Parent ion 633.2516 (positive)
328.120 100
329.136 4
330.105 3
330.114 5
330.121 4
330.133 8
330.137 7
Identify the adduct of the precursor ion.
[2M+Na]+
What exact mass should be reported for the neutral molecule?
305.1310
Assigned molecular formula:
C14H19N5OS
Major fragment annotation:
328.120 C14H19N5NaOS+
Instrument:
Bruker timsTOF Pro 2
Energy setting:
20 eV
CCS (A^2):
243.8
